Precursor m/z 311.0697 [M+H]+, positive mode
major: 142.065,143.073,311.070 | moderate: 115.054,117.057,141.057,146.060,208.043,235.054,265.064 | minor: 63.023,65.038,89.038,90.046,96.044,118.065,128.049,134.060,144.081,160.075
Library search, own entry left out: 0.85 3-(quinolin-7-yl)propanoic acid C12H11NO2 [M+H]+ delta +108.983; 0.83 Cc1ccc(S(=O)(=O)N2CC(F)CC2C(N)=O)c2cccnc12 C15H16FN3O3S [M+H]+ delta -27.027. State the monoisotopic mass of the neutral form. 310.0623. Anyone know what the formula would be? C13H14N2O5S. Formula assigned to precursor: C13H15N2O5S+. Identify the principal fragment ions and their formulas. 265.064 C12H13N2O3S+, 235.054 C11H11N2O2S+, 208.043 C10H10NO2S+, 144.081 C10H10N+, 143.073 C10H9N+, 142.065 C10H8N+. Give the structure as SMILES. Cc1ccc(S(=O)(=O)NCC(O)C(=O)O)c2cccnc12. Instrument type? Orbitrap ID-X, MSn scans merged into one pseudo-MS2. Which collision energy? merged NCE 20/40/45/60.
